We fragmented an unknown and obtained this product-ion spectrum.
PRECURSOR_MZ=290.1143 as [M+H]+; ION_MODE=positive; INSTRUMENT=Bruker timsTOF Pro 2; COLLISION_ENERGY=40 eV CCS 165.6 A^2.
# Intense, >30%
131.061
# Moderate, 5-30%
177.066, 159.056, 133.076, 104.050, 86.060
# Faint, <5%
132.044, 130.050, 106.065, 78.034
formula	C14H15N3O4
smiles	O=C(O)C1COCCN1C(=O)Cc1cnn2ccccc12
